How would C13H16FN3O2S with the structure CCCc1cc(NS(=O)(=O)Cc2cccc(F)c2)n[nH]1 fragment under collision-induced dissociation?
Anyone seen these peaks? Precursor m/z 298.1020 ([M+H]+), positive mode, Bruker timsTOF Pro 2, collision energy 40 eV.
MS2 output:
83.0295=6,96.0561=4 "C4H6N3+",97.0636=7,109.0452=100 "C7H6F+",124.0874=3 "C6H10N3+",125.0946=3,130.0075=14 "C3H4N3OS+",172.0546=16
CCS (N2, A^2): 163.8
